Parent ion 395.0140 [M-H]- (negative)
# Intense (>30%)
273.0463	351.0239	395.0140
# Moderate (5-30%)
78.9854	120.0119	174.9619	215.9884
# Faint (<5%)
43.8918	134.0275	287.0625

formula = C13H17ClN2O6S2
fragments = 351.0239 C12H16ClN2O4S2-, 273.0463 C11H14ClN2O2S-, 174.9619 C6H4ClO2S-
neutral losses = CO2 (carbon dioxide) to 351.0239
rdbe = 6
smiles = CS(=O)(=O)N1CCCN(S(=O)(=O)c2cc(Cl)cc(C(=O)O)c2)CC1
instrument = Orbitrap ID-X
collision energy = NCE 20%
